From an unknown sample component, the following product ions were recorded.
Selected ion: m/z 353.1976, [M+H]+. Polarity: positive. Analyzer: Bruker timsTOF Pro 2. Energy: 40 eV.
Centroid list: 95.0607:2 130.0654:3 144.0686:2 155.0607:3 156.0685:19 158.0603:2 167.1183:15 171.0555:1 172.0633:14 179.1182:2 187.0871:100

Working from [M+H]+: M = 353.1976 - 1.0073 = 352.1903 Da.
Even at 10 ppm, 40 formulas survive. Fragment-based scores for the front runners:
C20H24N4O2 +1.1 ppm, 100%
C17H25FN4O3 -2.1 ppm, 97%
C18H29N2O3P -3.6 ppm, 97%
C13H21FN10O +5.5 ppm, 100%
C17H28N4O2S -8.4 ppm, 97%
Candidate C20H24N4O2 preferred (+1.1 ppm, RDBE 11); candidates such as C13H21FN10O achieve the same coverage only with more heteroatom kinds.
Reading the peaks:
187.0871 C11H11N2O+, loss of C9H14N2O
172.0633 C10H8N2O+, loss of C10H17N2O
167.1183 C9H15N2O+, loss of C11H10N2O
156.0685 C10H8N2+, loss of C10H17N2O2
155.0607 C10H7N2+, loss of C10H18N2O2
These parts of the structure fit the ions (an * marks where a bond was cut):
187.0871 *CNc1nccc2c(OC)cccc12
172.0633 *Nc1nccc2c(OC)cccc12
167.1183 *C1CCCOC1c1ccnn1C
156.0685 *CNc1nccc2c(*)cccc12
The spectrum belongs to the C20H24N4O2 compound COc1cccc2c(NCC3CCCOC3c3ccnn3C)nccc12.
